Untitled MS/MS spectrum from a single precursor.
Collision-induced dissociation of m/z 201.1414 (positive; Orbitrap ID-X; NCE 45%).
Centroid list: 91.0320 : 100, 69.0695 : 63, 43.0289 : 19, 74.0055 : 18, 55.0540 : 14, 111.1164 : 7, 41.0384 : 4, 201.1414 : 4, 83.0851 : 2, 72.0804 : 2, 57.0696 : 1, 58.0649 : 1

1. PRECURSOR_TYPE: [M+H]+
2. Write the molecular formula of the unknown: C10H20N2S
3. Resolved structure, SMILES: CSC1=NC(C)(C)CCC(C)(C)N1
